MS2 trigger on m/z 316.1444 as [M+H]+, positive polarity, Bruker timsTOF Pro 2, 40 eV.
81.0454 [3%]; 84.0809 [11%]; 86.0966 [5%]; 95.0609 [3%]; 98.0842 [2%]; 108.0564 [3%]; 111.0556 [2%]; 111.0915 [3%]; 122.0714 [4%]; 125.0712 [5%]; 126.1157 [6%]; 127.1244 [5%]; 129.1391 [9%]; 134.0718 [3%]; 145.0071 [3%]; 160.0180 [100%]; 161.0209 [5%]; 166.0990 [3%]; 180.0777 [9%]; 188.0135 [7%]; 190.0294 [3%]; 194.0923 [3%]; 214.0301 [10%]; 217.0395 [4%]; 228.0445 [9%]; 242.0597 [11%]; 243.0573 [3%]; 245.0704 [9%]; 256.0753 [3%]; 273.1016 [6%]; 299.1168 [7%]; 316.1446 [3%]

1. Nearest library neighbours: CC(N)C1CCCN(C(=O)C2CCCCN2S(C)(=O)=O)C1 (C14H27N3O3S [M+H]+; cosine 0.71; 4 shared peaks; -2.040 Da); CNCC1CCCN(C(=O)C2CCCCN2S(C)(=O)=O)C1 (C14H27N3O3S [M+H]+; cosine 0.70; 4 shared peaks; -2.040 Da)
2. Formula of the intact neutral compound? C12H21N5O3S
3. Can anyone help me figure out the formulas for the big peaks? 242.0597 C9H12N3O3S+, 214.0301 C7H8N3O3S+, 84.0809 C5H10N+
4. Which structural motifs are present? amide; tertiary amine; sulfonamide; pyrazole
5. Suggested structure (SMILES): CCN1CCCN(C(=O)Cn2cc(S(N)(=O)=O)cn2)CC1
